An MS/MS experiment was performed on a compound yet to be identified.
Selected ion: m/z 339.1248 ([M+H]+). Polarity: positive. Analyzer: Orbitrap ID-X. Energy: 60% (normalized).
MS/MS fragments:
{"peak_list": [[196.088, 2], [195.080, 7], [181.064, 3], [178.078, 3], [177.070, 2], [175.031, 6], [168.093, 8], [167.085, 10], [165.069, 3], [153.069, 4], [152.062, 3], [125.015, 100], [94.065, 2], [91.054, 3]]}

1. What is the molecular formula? C20H19ClN2O
2. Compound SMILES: Clc1ccccc1COc1cccc(CNCc2cccnc2)c1
3. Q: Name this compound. N-{3-[(2-chlorobenzyl)oxy]benzyl}-N-(3-pyridinylmethyl)amine
